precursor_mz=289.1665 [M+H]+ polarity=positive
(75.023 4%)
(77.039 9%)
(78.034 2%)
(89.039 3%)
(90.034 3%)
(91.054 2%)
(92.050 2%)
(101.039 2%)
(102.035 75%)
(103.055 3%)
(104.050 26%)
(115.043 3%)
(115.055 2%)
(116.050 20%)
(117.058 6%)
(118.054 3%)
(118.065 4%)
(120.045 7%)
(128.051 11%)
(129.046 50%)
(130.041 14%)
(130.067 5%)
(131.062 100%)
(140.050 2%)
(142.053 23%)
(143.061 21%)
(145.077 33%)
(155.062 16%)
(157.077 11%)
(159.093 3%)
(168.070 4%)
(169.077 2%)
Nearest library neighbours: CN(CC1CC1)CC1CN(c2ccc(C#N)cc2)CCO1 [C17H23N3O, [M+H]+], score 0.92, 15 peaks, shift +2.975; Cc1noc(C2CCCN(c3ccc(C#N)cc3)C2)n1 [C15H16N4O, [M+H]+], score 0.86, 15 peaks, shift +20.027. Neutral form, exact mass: 288.1586. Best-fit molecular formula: C15H20N4O2. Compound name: 2-({[4-(4-cyanophenyl)morpholin-2-yl]methyl}(methyl)amino)acetamide. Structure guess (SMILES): c1(C#N)ccc(N2CCOC(CN(C)CC(N)=O)C2)cc1. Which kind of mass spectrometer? Bruker timsTOF Pro 2. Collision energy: 60 eV. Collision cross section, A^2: 174.2.
